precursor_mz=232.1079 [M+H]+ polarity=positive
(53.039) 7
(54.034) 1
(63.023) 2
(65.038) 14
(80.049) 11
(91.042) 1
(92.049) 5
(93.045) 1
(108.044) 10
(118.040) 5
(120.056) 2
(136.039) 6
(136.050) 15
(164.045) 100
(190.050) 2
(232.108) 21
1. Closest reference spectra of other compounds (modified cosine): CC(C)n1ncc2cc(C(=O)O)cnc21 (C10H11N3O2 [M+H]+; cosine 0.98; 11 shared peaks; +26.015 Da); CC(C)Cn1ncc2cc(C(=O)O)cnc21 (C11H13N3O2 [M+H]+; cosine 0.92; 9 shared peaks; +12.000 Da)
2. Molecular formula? C12H13N3O2
3. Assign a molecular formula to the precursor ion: C12H14N3O2+
4. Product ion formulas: 164.045 C7H6N3O2+; 136.050 C6H6N3O+; 118.040 C6H4N3+; 53.039 C4H5+
5. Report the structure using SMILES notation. O=C(O)c1cnc2c(cnn2C2CCCC2)c1
6. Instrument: Orbitrap ID-X, MSn scans merged into one pseudo-MS2
7. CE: merged NCE 20/30/40/60
